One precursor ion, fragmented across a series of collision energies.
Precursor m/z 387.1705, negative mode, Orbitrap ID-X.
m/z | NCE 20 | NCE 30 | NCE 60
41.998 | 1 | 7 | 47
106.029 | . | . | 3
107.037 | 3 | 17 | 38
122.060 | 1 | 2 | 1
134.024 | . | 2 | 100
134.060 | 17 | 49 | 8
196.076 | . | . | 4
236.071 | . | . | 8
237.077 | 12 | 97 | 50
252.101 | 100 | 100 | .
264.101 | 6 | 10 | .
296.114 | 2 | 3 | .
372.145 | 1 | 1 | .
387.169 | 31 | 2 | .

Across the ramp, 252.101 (C16H14NO2-) is the base peak at the low end and 134.024 (C7H4NO2-) at the high end.
Precursor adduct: [M-H]-. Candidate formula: C24H24N2O3. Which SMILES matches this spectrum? COc1ccc(NC(=O)C(Cc2ccccc2)NC(=O)c2ccc(C)cc2)cc1.
